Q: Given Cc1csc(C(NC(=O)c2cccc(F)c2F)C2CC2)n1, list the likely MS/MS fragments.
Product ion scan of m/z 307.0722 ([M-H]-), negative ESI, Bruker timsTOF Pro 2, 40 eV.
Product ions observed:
73.008 | 3 C6H-; 93.015 | 34 C6H2F-; 98.008 | 19 C4H4NS-; 113.020 | 100 C6H3F2-
CCS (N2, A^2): 170.2
